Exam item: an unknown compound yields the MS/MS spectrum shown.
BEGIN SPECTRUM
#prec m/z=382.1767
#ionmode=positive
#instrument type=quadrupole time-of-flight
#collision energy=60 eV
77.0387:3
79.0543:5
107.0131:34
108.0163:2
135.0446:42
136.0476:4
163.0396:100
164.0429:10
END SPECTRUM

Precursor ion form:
[M+H]+
Report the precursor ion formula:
C21H24N3O4+
Peak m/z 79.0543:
C6H7+
Formula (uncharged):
C21H23N3O4
Annotated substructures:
amide; benzene ring; pyridine; piperidine
Assigned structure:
Cc1cccc(NC(=O)C2CCCN(C(=O)c3ccc4c(c3)OCCO4)C2)n1
